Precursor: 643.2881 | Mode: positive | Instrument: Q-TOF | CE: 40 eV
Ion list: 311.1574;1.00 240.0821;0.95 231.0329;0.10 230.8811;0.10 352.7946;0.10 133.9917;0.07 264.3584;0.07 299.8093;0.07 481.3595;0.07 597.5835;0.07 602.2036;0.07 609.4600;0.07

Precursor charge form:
[2M+Na]+
Proposed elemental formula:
C16H20F2N2O2
What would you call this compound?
3-(2,3-difluorophenyl)-N-methyl-N-[2-oxo-2-(pyrrolidin-1-yl)ethyl]propanamide
Molecular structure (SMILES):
CN(CC(=O)N1CCCC1)C(=O)CCc1cccc(F)c1F
